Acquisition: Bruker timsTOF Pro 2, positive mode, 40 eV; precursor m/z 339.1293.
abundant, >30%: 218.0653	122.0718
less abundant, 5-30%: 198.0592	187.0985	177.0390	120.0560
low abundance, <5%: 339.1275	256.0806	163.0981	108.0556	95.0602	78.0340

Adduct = [M+H]+
Formula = C13H13F3N8
Smiles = Cc1cc(NC2CCc3ncnn3C2)n2nc(C(F)(F)F)nc2n1
